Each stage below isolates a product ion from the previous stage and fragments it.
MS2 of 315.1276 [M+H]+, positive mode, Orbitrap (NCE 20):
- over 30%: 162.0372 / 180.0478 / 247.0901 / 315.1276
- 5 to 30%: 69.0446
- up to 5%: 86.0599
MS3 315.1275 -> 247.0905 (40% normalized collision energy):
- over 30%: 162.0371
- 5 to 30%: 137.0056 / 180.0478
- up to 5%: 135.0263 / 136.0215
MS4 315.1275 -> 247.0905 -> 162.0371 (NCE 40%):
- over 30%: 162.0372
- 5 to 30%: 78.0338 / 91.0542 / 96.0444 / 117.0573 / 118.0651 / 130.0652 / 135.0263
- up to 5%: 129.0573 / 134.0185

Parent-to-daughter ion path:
C16H19N4OS+ -(C3H4N2)-> C13H15N2OS+ -(C4H7NO)-> C9H8NS+
Top-ranked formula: C16H18N4OS
Elucidated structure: O=C(CC(c1ccsc1)n1cccc1)NCCn1ccnc1
Give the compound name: EiM08-39310
